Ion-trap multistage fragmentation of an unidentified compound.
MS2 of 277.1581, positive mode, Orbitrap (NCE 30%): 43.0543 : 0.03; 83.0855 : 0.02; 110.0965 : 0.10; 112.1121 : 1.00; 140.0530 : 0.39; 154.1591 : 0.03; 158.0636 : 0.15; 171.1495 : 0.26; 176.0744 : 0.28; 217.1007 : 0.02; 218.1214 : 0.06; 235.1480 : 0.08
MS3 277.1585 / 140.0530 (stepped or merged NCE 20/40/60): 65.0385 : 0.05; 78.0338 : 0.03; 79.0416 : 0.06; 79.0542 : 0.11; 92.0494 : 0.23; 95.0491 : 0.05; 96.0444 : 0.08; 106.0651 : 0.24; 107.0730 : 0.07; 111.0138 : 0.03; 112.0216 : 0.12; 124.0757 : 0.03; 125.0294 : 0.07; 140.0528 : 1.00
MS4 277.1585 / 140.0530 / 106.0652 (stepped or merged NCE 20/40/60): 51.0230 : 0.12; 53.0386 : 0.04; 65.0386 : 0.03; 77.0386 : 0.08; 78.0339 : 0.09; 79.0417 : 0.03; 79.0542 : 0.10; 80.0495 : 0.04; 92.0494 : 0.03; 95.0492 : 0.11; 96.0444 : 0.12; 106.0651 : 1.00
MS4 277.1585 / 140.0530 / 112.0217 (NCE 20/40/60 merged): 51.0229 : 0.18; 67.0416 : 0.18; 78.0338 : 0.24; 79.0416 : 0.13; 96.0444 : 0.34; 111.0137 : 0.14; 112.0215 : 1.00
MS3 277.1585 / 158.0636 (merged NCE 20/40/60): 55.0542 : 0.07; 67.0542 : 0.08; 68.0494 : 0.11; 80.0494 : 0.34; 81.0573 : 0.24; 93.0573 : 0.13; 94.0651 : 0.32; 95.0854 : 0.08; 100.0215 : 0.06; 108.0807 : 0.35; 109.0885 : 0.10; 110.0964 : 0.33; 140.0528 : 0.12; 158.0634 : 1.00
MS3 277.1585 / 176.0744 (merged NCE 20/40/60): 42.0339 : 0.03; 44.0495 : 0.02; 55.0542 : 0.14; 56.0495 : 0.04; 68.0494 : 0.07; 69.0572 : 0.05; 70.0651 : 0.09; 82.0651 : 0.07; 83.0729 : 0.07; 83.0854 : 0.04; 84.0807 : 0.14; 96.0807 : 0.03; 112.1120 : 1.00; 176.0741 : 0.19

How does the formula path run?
C12H25N2O3S+, minus C5H15NO3 gives C7H10NS+, minus H2S gives C7H8N+
C12H25N2O3S+, minus C5H15NO3 gives C7H10NS+, minus C2H4 gives C5H6NS+
C12H25N2O3S+, minus C5H13NO2 gives C7H12NOS+
C12H25N2O3S+, minus C5H11NO gives C7H14NO2S+
Question: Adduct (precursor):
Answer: [M+H]+
Question: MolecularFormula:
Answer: C12H24N2O3S
Question: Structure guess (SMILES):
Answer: CCC1CN(S(=O)(=O)C(C)C)CCC1NC(C)=O
